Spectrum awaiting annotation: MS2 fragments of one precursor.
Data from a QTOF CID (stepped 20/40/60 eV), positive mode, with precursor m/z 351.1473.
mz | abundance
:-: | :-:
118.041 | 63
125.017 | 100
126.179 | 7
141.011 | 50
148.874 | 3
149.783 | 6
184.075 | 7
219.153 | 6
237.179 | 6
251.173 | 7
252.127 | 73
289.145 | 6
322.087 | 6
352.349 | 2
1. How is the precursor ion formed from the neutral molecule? [M+H]+
2. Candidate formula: C18H23ClN2O3
3. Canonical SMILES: CC(=O)N1CC(O)CC1C(=O)NC1(c2cccc(Cl)c2)CCCC1
